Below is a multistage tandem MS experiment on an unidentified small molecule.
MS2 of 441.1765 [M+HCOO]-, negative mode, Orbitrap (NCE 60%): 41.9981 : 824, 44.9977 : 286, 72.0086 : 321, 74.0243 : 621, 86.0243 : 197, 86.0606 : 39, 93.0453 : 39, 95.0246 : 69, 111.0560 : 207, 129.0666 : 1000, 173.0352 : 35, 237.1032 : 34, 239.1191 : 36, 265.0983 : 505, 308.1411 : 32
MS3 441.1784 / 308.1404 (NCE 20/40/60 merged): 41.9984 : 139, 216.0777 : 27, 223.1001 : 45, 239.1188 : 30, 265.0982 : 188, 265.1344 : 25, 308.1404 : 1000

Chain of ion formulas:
C22H25N4O6-, minus C4H7NO4 gives C18H18N3O2-
Q: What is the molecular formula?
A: C21H24N4O4
Q: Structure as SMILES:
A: N1(C(=O)NCc2cccc(NC(=O)c3ccc(C)cc3)c2)CCOC(C(N)=O)C1
